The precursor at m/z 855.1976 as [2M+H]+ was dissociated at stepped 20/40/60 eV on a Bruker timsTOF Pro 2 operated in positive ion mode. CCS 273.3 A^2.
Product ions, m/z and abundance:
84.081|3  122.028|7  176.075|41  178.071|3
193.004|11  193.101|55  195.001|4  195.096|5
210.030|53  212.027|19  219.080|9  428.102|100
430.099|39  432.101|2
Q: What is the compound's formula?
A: C16H21ClF3N3O3S
Q: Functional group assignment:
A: sulfonamide, urea, benzene ring, piperidine, trifluoromethyl, aryl chloride
Q: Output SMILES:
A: CCS(=O)(=O)N1CCC(NC(=O)NCc2ccc(C(F)(F)F)cc2Cl)CC1
Q: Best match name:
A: 1-{[2-chloro-4-(trifluoromethyl)phenyl]methyl}-3-[1-(ethanesulfonyl)piperidin-4-yl]urea
